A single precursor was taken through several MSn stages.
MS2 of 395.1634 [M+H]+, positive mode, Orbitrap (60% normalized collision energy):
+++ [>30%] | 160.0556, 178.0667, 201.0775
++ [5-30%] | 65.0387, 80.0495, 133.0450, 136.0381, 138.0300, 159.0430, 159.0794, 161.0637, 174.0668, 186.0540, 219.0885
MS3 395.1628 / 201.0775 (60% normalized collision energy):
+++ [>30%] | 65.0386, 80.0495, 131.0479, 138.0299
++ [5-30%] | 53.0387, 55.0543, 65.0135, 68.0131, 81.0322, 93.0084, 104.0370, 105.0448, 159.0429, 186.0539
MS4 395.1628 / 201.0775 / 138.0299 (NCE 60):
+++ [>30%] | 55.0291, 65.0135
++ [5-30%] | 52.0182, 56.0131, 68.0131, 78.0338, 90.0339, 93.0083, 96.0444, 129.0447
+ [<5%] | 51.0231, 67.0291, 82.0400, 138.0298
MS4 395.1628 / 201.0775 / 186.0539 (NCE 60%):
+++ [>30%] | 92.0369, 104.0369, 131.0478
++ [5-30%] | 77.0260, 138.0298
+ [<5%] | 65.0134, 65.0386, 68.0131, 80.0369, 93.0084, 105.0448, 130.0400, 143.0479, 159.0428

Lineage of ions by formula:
C20H20FN6O2+, minus C10H11FN2O gives C10H9N4O+, minus CH3 gives C9H6N4O+
- Assigned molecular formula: C20H19FN6O2
- Ontology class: Organoheterocyclic compounds > Quinolines and derivatives > Haloquinolines
- Common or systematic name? Nanatinostat
- SMILES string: O=C(NO)c1cnc(N2CC3C(C2)C3NCc2ccc3cc(F)ccc3n2)nc1
